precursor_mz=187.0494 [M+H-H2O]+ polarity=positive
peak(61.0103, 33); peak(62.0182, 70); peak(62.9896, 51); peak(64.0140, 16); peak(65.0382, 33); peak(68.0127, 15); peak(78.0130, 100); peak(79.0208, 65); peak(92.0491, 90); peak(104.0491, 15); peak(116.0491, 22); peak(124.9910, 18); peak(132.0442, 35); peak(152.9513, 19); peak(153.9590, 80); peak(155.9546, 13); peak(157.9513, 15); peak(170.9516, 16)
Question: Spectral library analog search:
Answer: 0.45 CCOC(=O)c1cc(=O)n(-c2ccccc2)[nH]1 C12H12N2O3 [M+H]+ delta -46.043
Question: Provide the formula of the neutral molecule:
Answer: C10H8N2O3
Question: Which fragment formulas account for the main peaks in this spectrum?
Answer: 68.0127 C3H2NO+
Question: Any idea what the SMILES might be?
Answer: O=C(O)c1cc(=O)n(-c2ccccc2)[nH]1
Question: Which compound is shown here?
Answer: 5-oxo-1-phenyl-2,5-dihydro-1H-pyrazole-3-carboxylic acid
Question: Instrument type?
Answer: Orbitrap ID-X
Question: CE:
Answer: NCE 30%
